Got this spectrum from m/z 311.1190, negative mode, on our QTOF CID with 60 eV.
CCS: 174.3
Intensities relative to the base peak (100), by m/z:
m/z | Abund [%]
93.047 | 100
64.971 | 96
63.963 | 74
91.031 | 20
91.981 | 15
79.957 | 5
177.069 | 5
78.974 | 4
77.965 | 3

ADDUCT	[M-H]-
NEUTRAL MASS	312.1256
PRECURSOR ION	C13H19N4O3S-
FRAGMENTS	93.047 C5H5N2-; 64.971 HO2S-; 63.963 O2S-
FORMULA	C13H20N4O3S
RDBE	6
GROUPS	amide; sulfonamide; pyridine; piperidine
SMILES	CC1CCCN(S(=O)(=O)NCC(=O)Nc2ccccn2)C1
NAME	2-{[(3-methylpiperidin-1-yl)sulfonyl]amino}-N-(pyridin-2-yl)acetamide
